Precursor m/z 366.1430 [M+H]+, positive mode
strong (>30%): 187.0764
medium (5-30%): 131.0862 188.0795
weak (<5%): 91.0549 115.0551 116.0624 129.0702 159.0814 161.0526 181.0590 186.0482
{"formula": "C18H18F3N3O2", "precursor_ion": "C18H19F3N3O2+", "groups": "amide, benzene ring, furan, pyrazole, trifluoromethyl", "smiles": "Cc1c(C(F)(F)F)nn(C)c1NC(=O)c1oc2c(C)ccc(C)c2c1C", "name": "N-[1,4-dimethyl-3-(trifluoromethyl)-1H-pyrazol-5-yl]-3,4,7-trimethyl-1-benzofuran-2-carboxamide", "instrument": "Bruker timsTOF Pro 2", "collision_energy": "40 eV", "ccs": "186.8"}
